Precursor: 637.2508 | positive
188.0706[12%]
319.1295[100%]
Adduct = [2M+H]+
Formula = C16H18N2O5
Smiles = c1cc2c(cc1C(=O)N1CCOCC1C(=O)O)CCN2C(C)=O
Instrument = Bruker timsTOF Pro 2
Collision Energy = 20 eV
Ccs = 233.8
